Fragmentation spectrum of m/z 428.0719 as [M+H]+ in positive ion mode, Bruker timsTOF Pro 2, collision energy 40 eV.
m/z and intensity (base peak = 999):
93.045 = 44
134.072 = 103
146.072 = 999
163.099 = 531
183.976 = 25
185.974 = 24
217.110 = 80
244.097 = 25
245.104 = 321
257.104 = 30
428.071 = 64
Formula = C19H18BrN5O2
Smiles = O=C(NCCc1nnc2ccccn12)C1CC(=O)N(c2ccc(Br)cc2)C1
